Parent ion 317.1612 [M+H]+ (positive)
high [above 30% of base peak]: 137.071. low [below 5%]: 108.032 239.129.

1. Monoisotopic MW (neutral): 316.1535
2. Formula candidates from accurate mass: C16H20N4O3 (+1.2 ppm), C14H22F2N4S (+1.9 ppm), C15H25ClN2O3 (-4.6 ppm); 37 CHNOPSFCl formulas within 10 ppm
3. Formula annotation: C16H20N4O3
4. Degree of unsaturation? 9
5. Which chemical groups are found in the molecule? amide, methoxy, benzene ring, pyrazole
6. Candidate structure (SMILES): CCCc1cc(C(=O)Nc2ccc(NC(=O)COC)cc2)[nH]n1
7. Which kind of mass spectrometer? Bruker timsTOF Pro 2
8. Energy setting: 40 eV
9. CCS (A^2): 186.8
